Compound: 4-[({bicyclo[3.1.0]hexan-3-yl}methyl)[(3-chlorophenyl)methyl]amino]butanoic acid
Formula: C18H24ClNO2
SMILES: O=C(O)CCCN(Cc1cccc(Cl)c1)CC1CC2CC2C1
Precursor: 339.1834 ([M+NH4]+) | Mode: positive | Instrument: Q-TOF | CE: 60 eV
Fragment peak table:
m/z (Th)   rel_int    assignment
--------------------------------
135.081    60
117.071    25         C9H9+
115.055    52
107.086    45         C8H11+
107.050    229
105.070    37         C8H9+
91.055     999        C7H7+
79.055     99         C6H7+
77.039     163        C6H5+
65.039     35         C5H5+
CCS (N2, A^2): 181.7
